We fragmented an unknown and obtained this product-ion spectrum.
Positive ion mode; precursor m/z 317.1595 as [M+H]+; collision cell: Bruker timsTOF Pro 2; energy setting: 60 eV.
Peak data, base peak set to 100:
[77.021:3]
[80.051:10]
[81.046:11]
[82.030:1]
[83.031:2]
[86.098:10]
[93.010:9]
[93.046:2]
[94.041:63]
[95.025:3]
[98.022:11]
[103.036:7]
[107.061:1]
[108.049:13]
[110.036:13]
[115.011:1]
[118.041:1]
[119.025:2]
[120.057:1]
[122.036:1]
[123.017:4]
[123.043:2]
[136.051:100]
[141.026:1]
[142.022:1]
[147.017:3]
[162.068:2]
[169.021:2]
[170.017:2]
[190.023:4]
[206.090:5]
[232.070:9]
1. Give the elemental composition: C14H19F3N4O
2. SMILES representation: CCN(C(=O)c1cnn2c1NC(C)CC2C(F)(F)F)C1CC1
